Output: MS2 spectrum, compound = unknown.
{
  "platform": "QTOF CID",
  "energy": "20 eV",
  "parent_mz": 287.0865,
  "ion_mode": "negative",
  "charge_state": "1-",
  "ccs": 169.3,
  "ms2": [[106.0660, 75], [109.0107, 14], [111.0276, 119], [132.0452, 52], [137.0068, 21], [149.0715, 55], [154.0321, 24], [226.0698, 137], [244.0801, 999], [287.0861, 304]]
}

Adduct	[M-H]-
Formula	C15H16N2O2S
Smiles	NC(=O)Cc1ccccc1NC(=O)CCc1ccsc1
